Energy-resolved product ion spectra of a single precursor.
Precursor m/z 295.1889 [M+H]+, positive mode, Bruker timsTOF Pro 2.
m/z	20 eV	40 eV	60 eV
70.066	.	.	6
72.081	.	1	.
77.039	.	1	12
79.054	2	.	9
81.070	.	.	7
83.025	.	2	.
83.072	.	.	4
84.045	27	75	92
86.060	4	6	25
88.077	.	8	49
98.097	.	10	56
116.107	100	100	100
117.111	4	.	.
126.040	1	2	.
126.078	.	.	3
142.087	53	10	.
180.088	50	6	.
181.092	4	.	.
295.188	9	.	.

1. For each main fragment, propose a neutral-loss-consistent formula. 180.088 C7H10N5O+; 142.087 C7H12NO2+; 116.107 C6H14NO+; 98.097 C6H12N+; 88.077 C4H10NO+; 86.060 C4H8NO+; 84.045 C4H6NO+
2. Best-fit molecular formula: C13H22N6O2
3. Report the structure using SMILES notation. CC1COCCCN1C(=O)NCc1nnnn1CC1CC1
